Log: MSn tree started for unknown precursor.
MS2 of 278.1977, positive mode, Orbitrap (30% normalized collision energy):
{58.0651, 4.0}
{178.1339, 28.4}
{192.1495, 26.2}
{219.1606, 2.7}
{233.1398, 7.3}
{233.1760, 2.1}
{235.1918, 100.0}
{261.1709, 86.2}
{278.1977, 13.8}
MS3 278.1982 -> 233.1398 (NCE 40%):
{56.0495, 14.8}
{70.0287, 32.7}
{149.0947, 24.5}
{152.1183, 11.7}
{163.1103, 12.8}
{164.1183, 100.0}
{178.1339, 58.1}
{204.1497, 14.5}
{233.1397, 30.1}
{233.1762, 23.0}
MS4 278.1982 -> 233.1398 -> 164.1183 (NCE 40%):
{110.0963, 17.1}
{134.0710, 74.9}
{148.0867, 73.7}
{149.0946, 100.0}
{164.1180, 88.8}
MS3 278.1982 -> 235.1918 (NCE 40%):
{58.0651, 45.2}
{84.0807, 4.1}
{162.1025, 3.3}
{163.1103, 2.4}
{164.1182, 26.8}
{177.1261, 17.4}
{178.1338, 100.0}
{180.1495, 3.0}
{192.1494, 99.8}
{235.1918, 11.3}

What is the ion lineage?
C14H24N5O+ -(C2H7N)-> C12H17N4O+ -(C3H3NO)-> C9H14N3+
C14H24N5O+ -(CHNO)-> C13H23N4+
1. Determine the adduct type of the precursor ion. [M+H]+
2. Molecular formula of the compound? C14H23N5O
3. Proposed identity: 4-(4-tert-butylpyrimidin-2-yl)-1,4-diazepane-1-carboxamide
4. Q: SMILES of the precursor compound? CC(C)(C)c1ccnc(N2CCCN(C(N)=O)CC2)n1
